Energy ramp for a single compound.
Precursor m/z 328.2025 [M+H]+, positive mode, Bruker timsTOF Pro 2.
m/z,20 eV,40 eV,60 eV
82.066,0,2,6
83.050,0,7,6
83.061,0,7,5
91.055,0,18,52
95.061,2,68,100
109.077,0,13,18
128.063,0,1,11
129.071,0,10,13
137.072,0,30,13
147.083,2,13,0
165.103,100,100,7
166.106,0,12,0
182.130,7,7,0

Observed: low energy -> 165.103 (C9H13N2O+) base peak; high energy -> 95.061 (C5H7N2+) base peak.
{"formula": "C19H25N3O2", "smiles": "Cn1cc(C2OCCCC2NC(=O)CCCc2ccccc2)cn1"}
